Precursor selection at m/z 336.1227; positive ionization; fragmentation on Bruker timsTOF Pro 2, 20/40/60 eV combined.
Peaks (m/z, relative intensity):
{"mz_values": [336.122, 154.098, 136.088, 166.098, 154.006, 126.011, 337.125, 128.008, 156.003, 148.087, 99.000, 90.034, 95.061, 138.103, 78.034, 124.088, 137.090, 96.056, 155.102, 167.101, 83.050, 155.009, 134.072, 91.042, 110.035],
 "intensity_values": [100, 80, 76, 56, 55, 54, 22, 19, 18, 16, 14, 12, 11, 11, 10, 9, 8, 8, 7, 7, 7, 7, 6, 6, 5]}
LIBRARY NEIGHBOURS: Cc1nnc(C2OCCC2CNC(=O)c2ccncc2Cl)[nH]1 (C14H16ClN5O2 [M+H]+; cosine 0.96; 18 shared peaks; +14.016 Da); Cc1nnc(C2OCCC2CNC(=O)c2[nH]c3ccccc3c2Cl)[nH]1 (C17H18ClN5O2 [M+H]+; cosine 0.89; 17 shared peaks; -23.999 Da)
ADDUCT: [M+H]+
FORMULA: C15H18ClN5O2
RDBE: 9
GROUPS: amide, pyridine, aryl chloride
SMILES: Cc1nnc(C2OCCC2CNC(=O)c2cncc(Cl)c2C)[nH]1
